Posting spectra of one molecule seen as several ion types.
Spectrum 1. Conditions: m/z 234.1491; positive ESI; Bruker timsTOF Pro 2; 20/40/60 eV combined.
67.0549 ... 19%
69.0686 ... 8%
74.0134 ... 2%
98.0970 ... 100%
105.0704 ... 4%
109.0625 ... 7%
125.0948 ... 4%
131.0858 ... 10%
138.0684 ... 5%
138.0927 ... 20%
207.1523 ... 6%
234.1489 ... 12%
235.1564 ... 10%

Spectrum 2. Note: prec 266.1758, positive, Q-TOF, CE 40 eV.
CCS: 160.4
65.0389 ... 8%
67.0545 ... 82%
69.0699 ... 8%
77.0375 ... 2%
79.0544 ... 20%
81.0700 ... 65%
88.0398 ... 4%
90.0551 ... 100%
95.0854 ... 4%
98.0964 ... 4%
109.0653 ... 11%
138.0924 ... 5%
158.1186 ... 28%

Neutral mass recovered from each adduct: 265.1680 from 234.1491 as [M+H-CH3OH]+; 265.1685 from 266.1758 as [M+H]+.
{"formula": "C15H23NO3", "fragments": "from the [M+H]+ precursor, 158.1186 C8H16NO2+; 90.0551 C3H8NO2+; 81.0700 C6H9+; 79.0544 C6H7+; 67.0545 C5H7+", "smiles": "COC(=O)CN(C(=O)CC1C=CCC1)C1CCCC1"}
